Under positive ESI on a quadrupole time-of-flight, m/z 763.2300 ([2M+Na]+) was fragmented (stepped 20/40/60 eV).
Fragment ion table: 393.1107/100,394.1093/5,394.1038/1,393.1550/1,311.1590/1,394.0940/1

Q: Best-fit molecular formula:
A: C17H18N6O2S
Q: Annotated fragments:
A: 393.1107 C17H18N6NaO2S+
